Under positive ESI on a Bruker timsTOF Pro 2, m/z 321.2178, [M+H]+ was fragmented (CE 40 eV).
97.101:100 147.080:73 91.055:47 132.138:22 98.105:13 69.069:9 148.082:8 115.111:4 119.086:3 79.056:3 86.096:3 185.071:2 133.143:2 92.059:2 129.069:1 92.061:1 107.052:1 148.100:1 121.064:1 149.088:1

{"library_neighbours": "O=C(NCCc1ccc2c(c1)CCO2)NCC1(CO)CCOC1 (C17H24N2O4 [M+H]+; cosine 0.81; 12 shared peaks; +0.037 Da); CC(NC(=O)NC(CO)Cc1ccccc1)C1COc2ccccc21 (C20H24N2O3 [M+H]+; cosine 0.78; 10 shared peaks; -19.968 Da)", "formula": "C18H28N2O3", "precursor_ion": "C18H29N2O3+", "smiles": "CC(NC(=O)NC(CCO)C(C)(C)C)C1COc2ccccc21"}
